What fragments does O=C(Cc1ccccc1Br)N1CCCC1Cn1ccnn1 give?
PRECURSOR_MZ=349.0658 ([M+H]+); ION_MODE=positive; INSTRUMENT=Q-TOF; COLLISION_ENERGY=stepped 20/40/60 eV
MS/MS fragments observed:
- 84.0812 (13) C5H10N+
- 90.0469 (3) C7H6+
- 168.9649 (36) C7H6Br+
- 280.0333 (100) C13H15BrNO+
Collision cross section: 240.8
